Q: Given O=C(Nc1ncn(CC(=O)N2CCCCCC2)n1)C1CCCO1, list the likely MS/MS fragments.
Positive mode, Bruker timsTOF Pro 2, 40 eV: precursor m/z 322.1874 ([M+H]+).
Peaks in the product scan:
ion 224.151: 100 <C10H18N5O+> | ion 98.098: 79 <C6H12N+> | ion 140.108: 17 <C8H14NO+> | ion 112.113: 13 <C7H14N+> | ion 125.047: 11 <C4H5N4O+> | ion 100.113: 8 <C6H14N+> | ion 71.050: 5 <C4H7O+> | ion 97.052: 5 <C3H5N4+> | ion 304.177: 4 <C15H22N5O2+> | ion 274.167: 4 <C14H20N5O+> | ion 322.188: 4 <C15H24N5O3+> | ion 234.136: 2 <C11H16N5O+> | ion 182.130: 2
Collision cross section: 182.5
